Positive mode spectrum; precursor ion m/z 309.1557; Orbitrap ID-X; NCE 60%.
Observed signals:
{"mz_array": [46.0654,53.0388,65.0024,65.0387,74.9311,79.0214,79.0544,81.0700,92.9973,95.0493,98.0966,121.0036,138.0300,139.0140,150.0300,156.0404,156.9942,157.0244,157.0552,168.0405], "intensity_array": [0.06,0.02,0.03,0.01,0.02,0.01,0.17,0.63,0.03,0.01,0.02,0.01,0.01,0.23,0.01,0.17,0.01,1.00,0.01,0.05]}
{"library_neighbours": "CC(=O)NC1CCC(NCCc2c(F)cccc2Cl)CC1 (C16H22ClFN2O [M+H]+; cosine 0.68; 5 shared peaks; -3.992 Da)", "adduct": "[M+H]+", "formula": "C14H20N4O4", "smiles": "CN(C)C(=O)C1(CNC(=O)c2cc(C(=O)O)[nH]n2)CCCC1"}
